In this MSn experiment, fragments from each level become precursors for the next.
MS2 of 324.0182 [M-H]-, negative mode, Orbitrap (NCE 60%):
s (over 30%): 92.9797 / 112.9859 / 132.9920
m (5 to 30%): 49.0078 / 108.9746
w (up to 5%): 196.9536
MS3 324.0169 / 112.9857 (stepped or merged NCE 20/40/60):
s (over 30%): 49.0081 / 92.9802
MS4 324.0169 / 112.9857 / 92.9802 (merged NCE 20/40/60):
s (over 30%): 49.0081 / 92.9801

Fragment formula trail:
C11H12F2NO4S2-, minus C6H10FNO4S gives C5H2FS-, minus FH gives C5HS-
Q: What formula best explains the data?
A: C11H13F2NO4S2
Q: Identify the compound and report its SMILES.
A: c1scc(C(F)F)c1S(=O)(=O)N1CCCCC1C(=O)O
